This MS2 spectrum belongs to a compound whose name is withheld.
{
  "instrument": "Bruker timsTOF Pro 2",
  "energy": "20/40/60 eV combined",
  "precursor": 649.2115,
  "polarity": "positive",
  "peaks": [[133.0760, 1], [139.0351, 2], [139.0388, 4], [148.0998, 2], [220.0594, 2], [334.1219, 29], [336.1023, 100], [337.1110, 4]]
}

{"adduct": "[2M+Na]+", "neutral_mass": "313.1126", "precursor_ion": "C30H34F4N2NaO8+", "fragments": "139.0388 C7H7O3+", "formula": "C15H17F2NO4", "rdbe": "7", "groups": "carboxylic acid; amide; benzene ring; aryl fluoride", "smiles": "O=C(O)CCN(Cc1ccc(F)c(F)c1)C(=O)C1CCCO1"}
